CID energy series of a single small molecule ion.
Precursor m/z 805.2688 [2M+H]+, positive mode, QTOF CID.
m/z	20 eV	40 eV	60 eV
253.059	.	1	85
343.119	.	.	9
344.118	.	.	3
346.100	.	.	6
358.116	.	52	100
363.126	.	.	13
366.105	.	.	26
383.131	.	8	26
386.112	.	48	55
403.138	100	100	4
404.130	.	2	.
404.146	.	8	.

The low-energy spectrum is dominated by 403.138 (C20H18F3N4O2+), the high-energy spectrum by 358.116 (C19H15F3N3O+).
Major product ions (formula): 403.138 C20H18F3N4O2+, 383.131 C20H17F2N4O2+, 366.105 C20H14F2N3O2+, 358.116 C19H15F3N3O+, 253.059 C12H8F3N2O+
Anyone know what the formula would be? C20H17F3N4O2
Structure, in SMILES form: Cc1ccccc1-n1ncc(C(=O)Nc2ccc(CC(N)=O)cc2)c1C(F)(F)F
